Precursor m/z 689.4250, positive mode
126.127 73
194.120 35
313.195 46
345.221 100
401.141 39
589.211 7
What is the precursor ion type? [2M+H]+. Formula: C20H28N2O3. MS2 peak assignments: 126.127 C8H16N+. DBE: 8. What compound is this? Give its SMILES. COC(=O)C(C)(CNC(=O)NC1CC12CCCCC2)c1ccccc1. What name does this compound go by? methyl 2-methyl-2-phenyl-3-[({spiro[2.5]octan-1-yl}carbamoyl)amino]propanoate. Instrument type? Bruker timsTOF Pro 2. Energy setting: 40 eV. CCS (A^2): 258.9.
